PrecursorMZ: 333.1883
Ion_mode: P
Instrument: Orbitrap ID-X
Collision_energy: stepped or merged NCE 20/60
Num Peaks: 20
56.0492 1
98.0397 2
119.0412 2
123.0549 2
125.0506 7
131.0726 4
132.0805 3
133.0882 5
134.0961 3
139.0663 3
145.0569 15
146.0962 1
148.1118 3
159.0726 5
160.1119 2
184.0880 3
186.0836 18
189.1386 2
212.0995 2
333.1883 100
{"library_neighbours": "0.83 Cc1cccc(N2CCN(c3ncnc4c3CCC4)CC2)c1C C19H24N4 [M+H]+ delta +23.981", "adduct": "[M+H]+", "formula": "C18H22F2N4", "precursor_ion": "C18H23F2N4+", "fragments": "186.0836 C8H10F2N3+, 145.0569 C6H7F2N2+, 125.0506 C6H6FN2+", "smiles": "Cc1nc(C(F)F)cc(N2CCN(c3cccc(C)c3C)CC2)n1"}
